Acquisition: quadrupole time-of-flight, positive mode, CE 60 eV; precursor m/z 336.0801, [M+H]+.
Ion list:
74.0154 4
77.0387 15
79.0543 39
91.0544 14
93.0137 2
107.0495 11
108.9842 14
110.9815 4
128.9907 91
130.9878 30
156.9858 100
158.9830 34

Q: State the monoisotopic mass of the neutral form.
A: 335.0724
Q: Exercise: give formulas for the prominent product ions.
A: 156.9858 C7H3ClFO+; 128.9907 C6H3ClF+; 108.9842 C6H2Cl+; 107.0495 C7H7O+; 91.0544 C7H7+; 79.0543 C6H7+; 77.0387 C6H5+; 74.0154 C6H2+
Q: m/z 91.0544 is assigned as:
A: C7H7+
Q: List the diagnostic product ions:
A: 91.0544 = benzyl/tropylium, 77.0387 = phenyl
Q: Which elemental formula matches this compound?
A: C17H15ClFNO3
Q: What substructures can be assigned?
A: ester; amide; benzene ring; aryl fluoride; aryl chloride
Q: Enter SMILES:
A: CCOC(=O)C(NC(=O)c1cc(Cl)ccc1F)c1ccccc1
